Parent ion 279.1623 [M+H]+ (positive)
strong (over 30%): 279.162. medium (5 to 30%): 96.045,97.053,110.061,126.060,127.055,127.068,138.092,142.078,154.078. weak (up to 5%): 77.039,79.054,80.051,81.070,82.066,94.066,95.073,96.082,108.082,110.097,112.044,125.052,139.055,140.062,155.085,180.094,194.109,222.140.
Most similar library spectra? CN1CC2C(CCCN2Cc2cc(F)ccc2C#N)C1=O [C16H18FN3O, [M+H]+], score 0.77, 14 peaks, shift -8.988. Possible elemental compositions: C11H20F2N4O2 (-1.5 ppm), C14H19FN4O (+2.6 ppm), C17H18N4 (+6.7 ppm), C9H19F5N4 (+7.3 ppm), C7H16F2N10 (+8.2 ppm); 15 CHNOPSFCl formulas within 10 ppm. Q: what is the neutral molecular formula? C14H19FN4O. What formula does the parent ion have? C14H20FN4O+. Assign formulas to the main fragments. 142.078 C6H9FN3+; 138.092 C8H12NO+; 127.068 C6H8FN2+; 110.061 C6H8NO+; 96.045 C5H6NO+. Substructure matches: lactam, piperidine, pyrimidine, aryl fluoride. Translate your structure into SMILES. C1C2C(CCCN2c2ncnc(CC)c2F)C(=O)N1C. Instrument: Bruker timsTOF Pro 2. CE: 20/40/60 eV combined. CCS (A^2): 165.1.
